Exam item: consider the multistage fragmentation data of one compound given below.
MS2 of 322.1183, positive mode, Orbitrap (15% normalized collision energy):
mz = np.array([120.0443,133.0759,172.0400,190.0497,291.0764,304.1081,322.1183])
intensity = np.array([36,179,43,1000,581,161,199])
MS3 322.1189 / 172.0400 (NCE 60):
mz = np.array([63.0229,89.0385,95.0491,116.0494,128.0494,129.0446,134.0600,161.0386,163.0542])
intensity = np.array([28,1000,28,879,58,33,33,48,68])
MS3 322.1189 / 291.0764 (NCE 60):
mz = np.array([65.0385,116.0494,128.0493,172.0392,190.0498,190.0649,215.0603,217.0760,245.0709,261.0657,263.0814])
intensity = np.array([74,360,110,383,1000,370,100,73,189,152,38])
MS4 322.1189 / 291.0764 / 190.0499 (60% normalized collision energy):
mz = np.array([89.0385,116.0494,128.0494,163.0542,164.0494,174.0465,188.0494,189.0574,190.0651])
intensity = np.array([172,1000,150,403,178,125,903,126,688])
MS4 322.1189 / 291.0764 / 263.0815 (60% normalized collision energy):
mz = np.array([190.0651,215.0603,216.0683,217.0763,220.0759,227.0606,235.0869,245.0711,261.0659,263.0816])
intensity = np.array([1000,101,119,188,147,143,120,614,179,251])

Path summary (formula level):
C18H16N3O3+, minus C8H10N2O gives C10H6NO2+
C18H16N3O3+, minus CH5N gives C17H11N2O3+, minus CO gives C16H11N2O2+
ADDUCT	[M+H]+
FORMULA	C18H15N3O3
SMILES	c1c(C(=O)Nc2cccc(C(=O)NC)c2)c(=O)[nH]c2ccccc12
